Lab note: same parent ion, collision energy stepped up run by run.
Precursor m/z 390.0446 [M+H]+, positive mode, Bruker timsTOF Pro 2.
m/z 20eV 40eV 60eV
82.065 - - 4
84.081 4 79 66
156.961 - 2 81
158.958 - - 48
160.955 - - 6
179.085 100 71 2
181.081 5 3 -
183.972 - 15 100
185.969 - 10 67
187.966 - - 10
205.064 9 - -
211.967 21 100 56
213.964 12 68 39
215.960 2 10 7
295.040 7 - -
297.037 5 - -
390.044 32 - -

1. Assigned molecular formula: C15H17Cl2N3O3S
2. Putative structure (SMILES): CS(=O)(=O)NC1CCN(C(=O)c2[nH]c3ccc(Cl)cc3c2Cl)CC1
